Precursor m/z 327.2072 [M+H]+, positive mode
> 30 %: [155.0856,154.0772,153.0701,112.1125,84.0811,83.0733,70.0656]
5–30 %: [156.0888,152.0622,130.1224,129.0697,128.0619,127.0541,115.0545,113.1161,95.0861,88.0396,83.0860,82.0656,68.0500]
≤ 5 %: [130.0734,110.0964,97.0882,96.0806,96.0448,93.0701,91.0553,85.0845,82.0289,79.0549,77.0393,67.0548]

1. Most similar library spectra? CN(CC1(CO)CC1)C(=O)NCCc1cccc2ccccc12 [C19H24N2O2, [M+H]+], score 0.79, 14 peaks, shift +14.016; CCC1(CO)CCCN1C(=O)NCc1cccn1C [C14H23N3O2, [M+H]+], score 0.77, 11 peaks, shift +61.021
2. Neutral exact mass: 326.1994
3. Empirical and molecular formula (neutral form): C20H26N2O2
4. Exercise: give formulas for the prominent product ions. 155.0856 C12H11+; 112.1125 C7H14N+; 84.0811 C5H10N+
5. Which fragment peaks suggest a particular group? 84.0811 = tetrahydropyridinium (piperidine type)
6. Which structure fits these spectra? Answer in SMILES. CC(O)C1CCCN(C(=O)NCCc2ccc3ccccc3c2)C1
7. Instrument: Bruker timsTOF Pro 2
8. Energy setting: 60 eV
9. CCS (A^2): 168.9
